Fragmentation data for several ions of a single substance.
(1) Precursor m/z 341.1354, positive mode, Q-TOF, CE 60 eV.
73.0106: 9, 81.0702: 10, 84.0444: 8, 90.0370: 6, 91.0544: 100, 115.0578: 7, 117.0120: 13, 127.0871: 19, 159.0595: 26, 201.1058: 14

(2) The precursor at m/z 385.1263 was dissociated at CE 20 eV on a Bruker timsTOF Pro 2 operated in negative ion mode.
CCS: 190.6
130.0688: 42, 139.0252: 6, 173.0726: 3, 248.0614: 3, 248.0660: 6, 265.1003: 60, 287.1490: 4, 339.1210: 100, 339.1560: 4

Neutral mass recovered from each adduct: 340.1281 from 341.1354 as [M+H]+; 340.1281 from 385.1263 as [M+HCOO]-.
FORMULA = C16H24N2O2S2
FRAGMENTS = from the [M+HCOO]- precursor, 339.1210 C16H23N2O2S2-, 265.1003 C13H17N2O2S-, 248.0660 C9H16N2O2S2-, 248.0614 C12H12N2O2S-, 130.0688 C6H12NS-
SMILES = CC1CN(C(=O)NCCS(=O)Cc2ccccc2)CC(C)S1
